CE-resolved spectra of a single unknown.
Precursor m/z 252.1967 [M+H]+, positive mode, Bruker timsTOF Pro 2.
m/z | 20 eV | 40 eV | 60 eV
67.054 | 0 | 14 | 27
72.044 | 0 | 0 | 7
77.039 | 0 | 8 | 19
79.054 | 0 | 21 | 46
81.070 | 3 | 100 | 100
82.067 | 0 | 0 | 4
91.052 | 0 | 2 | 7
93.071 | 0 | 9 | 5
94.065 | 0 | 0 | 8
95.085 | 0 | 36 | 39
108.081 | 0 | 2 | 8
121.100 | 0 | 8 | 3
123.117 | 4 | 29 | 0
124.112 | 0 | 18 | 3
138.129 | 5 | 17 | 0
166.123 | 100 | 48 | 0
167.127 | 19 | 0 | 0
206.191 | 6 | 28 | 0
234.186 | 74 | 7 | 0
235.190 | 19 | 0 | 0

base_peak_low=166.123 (C10H16NO+); base_peak_high=81.070 (C6H9+)
Q: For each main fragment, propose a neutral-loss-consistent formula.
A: 234.186 C15H24NO+, 206.191 C14H24N+, 166.123 C10H16NO+, 138.129 C9H16N+, 124.112 C8H14N+, 123.117 C9H15+, 95.085 C7H11+, 81.070 C6H9+
Q: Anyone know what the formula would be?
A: C15H25NO2
Q: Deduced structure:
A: CC(O)(C(=O)N1CCC2(CCCC2)CC1)C1CC1
Q: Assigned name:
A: 1-{8-azaspiro[4.5]decan-8-yl}-2-cyclopropyl-2-hydroxypropan-1-one
